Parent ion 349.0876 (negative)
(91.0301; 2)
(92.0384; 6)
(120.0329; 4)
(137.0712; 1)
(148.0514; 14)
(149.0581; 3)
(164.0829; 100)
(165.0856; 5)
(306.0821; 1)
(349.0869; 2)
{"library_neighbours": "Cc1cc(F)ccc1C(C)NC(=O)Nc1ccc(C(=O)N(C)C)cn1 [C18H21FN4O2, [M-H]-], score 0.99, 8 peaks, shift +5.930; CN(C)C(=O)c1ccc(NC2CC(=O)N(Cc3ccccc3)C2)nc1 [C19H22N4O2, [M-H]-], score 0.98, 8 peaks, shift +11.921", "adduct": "[M-H]-", "neutral_mass": "350.0946", "formula": "C16H16ClFN4O2", "precursor_ion": "C16H15ClFN4O2-", "fragments": "164.0829 C8H10N3O-, 148.0514 C7H6N3O-, 92.0384 C5H4N2-", "smiles": "CN(C)C(=O)c1ccc(NC(=O)NCc2ccc(F)c(Cl)c2)nc1", "instrument": "Bruker timsTOF Pro 2", "collision_energy": "stepped 20/40/60 eV", "ccs": "189.9"}
